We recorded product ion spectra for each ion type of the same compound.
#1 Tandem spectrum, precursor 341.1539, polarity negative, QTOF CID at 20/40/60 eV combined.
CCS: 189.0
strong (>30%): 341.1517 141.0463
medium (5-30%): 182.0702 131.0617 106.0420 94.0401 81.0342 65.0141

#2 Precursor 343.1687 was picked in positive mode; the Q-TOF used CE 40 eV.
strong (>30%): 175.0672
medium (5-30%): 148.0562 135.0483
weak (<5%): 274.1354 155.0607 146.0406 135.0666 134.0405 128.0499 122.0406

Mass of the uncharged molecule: 342.1612 from 341.1539 as [M-H]-, 342.1614 from 343.1687 as [M+H]+.
{"formula": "C17H19FN6O", "fragments": "from the [M-H]- precursor, 141.0463 C9H5N2-, 94.0401 C4H4N3-, 81.0342 C5H5O-, 65.0141 C3HN2-", "smiles": "COC1CC(c2ncn[nH]2)N(Cc2ccn(-c3ccccc3F)n2)C1"}
